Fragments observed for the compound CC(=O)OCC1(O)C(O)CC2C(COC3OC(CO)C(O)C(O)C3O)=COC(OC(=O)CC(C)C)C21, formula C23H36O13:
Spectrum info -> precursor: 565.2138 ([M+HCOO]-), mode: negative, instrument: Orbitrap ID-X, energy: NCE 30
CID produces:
above 30% of base peak: 179.0559 [C6H11O6-] 119.0348 [C4H7O4-] 101.0241 [C4H5O3-] 89.0241 [C3H5O3-] 71.0135 [C3H3O2-] 59.0135 [C2H3O2-] | 5-30%: 241.0502 161.0454 [C6H9O5-] 149.0453 [C5H9O5-] 143.0348 [C6H7O4-] 131.0346 [C5H7O4-] 113.0242 [C5H5O3-] 101.0605 [C5H9O2-] 44.9978 [CHO2-] | below 5%: 177.0554 [C10H9O3-] 87.0085 [C3H3O3-]
